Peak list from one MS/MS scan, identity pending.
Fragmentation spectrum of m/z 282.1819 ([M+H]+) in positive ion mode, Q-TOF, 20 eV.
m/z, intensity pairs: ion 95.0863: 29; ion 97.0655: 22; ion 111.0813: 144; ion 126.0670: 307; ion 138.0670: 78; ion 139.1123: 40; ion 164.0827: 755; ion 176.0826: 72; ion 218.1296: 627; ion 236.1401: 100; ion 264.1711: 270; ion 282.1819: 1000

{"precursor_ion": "C14H24N3O3+", "formula": "C14H23N3O3", "groups": "alcohol, methoxy, aniline nitrogen, pyrimidine", "smiles": "CCOC1CC(O)(CNc2nccc(OC)n2)C1(C)C"}
